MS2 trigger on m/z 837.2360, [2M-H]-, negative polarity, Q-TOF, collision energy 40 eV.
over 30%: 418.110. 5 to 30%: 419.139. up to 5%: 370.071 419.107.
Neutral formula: C19H16F3N5O3.
